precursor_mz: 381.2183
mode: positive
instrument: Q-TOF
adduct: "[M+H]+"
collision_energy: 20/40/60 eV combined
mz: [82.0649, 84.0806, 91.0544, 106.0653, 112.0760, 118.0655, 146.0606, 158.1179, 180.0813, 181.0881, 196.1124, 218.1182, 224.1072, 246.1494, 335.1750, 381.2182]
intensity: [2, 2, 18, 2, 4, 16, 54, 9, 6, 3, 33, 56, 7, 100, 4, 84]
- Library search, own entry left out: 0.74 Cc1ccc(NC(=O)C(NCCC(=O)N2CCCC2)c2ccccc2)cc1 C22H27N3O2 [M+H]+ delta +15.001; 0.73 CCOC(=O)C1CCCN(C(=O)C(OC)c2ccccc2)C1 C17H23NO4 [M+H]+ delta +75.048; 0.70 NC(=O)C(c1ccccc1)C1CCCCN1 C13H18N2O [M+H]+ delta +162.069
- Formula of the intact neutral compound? C23H28N2O3
- Which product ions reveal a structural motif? 91.0544 = benzyl/tropylium
- Which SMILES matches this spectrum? CCOC(=O)C1CCN(C(C(=O)Nc2ccc(C)cc2)c2ccccc2)CC1
